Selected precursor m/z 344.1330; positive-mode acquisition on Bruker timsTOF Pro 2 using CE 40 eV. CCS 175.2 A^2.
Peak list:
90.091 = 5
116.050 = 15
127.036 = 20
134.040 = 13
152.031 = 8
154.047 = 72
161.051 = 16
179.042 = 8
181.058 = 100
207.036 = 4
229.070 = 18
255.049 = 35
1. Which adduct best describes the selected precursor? [M+H]+
2. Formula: C14H16F3N5O2
3. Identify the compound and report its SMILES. CCC(CO)NC(=O)Nc1cn(-c2ccccc2C(F)(F)F)nn1
